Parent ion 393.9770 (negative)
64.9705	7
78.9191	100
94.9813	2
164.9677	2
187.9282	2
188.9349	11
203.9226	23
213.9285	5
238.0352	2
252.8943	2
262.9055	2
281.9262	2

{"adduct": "[M-H]-", "formula": "C13H15BrFNO5S", "fragments": "78.9191 Br-, 64.9705 HO2S-", "smiles": "COc1cc(Br)c(F)cc1S(=O)(=O)N1CCCC(C(=O)O)C1", "name": "1-(4-bromo-5-fluoro-2-methoxybenzenesulfonyl)piperidine-3-carboxylic acid", "instrument": "Bruker timsTOF Pro 2", "collision_energy": "60 eV", "ccs": "170.7"}
